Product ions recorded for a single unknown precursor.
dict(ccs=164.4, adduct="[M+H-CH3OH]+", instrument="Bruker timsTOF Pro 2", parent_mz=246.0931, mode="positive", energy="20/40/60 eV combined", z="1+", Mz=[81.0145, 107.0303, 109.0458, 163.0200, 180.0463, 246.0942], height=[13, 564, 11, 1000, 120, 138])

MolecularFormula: C15H16FNO3
Any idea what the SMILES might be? COC1(CNC(=O)c2cc3cc(F)ccc3o2)CCC1
